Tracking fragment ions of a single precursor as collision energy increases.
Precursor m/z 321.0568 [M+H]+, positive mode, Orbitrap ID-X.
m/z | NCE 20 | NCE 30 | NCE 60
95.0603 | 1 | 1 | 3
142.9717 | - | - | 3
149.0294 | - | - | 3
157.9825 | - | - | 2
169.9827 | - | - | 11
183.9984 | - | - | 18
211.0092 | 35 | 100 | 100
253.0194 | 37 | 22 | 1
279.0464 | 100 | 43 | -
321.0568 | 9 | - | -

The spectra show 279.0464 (C12H12ClN4S+) as the strongest signal at low energy, with 211.0092 (C9H8ClN2S+) taking its place at high energy.
For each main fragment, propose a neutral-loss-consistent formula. 279.0464 C12H12ClN4S+; 253.0194 C11H10ClN2OS+; 211.0092 C9H8ClN2S+; 169.9827 C7H5ClNS+
Molecular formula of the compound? C14H13ClN4OS
In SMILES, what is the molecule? N(CCn1cccn1)(C(C)=O)c1nc2c(Cl)cccc2s1
